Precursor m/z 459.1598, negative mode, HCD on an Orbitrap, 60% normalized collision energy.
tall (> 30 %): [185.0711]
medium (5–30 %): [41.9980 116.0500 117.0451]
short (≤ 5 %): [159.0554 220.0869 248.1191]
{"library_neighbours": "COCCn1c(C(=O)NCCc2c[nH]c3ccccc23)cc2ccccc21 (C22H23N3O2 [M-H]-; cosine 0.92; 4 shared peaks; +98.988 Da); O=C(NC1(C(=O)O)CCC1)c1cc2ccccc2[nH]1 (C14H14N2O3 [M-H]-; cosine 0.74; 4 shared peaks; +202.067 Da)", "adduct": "[M+Cl]-", "neutral_mass": "424.1899", "candidate_formulas": "C17H32F4O5S (-0.6 ppm), C26H24N4O2 (+1.1 ppm), C19H30F2O8 (-1.1 ppm), C18H28F4N4OS (-3.8 ppm); 70 CHNOPSFCl formulas within 5 ppm", "formula": "C26H24N4O2", "diagnostic_ions": "41.9980 = cyanate", "groups": "amide; methoxy; benzene ring; indole; imidazole", "name": "N-[1H-benzimidazol-2-yl(phenyl)methyl]-1-(2-methoxyethyl)-1H-indole-2-carboxamide", "smiles": "COCCn1c(C(=O)NC(c2ccccc2)c2nc3ccccc3[nH]2)cc2ccccc21"}
